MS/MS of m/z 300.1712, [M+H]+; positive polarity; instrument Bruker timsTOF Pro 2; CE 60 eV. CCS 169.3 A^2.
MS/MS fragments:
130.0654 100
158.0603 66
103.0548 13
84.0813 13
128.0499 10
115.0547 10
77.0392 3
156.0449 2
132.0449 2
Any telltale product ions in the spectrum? 84.0813 = tetrahydropyridinium (piperidine type), 77.0392 = phenyl. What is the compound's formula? C17H21N3O2. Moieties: amide, secondary amine, benzene ring, pyridine, piperidine. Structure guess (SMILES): CNC1CCCN(C(=O)Cc2cc3ccccc3[nH]c2=O)C1.
